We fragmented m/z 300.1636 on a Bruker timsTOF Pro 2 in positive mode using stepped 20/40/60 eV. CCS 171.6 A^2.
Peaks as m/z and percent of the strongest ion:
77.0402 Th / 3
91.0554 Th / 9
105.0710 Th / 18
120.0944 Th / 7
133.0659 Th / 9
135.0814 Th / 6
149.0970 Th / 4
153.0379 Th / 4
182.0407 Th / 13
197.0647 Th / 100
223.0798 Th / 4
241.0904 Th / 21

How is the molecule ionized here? [M+H]+. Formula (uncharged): C15H25NO3S. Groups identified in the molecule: sulfonamide; benzene ring. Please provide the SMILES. CCOc1cc(C)c(C(C)C)cc1S(=O)(=O)NC(C)C.
